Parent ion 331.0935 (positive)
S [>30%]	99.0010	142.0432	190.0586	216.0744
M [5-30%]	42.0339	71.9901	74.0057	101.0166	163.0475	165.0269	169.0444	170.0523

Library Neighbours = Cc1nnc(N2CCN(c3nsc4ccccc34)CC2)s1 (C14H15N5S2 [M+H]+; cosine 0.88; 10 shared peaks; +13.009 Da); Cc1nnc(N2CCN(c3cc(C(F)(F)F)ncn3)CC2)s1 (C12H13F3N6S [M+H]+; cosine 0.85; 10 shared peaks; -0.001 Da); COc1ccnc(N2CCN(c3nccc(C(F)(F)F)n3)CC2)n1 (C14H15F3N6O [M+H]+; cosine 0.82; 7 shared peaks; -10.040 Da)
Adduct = [M+H]+
Formula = C12H13F3N6S
Smiles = Cc1nnc(N2CCN(c3nccc(C(F)(F)F)n3)CC2)s1
Instrument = Orbitrap ID-X
Collision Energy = NCE 60%
